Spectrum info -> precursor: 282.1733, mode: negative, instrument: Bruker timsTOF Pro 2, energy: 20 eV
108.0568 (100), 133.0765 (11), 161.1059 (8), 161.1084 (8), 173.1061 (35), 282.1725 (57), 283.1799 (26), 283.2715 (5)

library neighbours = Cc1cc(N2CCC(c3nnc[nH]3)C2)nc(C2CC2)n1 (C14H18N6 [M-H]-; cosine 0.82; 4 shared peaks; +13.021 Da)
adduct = [M-H]-
neutral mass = 283.1797
candidate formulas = C13H22FN5O (-0.9 ppm), C16H21N5 (+3.1 ppm), C15H26ClN3 (-3.4 ppm), C8H25N7O2S (+5.4 ppm), C12H27ClFN3O (-7.4 ppm); 11 CHNOPSFCl formulas within 10 ppm
formula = C16H21N5
fragments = 161.1084 C10H13N2-; 133.0765 C8H9N2-; 108.0568 C5H6N3-
smiles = Cc1cc(N2CCCC2c2nc3c([nH]2)CCCC3)ncn1
